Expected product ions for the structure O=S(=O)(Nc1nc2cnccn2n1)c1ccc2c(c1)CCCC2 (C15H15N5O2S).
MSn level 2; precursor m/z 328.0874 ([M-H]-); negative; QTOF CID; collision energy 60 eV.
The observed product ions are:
Major [above 30% of base peak]: m/z 63.963 131.086 134.047 147.081 195.048 235.055
Moderate [5-30%]: m/z 119.036 119.050
Collision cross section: 179.7
